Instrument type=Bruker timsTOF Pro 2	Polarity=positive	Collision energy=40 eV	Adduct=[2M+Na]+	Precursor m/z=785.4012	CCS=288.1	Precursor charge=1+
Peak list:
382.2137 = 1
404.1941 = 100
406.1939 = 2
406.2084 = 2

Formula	C22H27N3O3
Precursor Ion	C44H54N6NaO6+
Rdbe	11
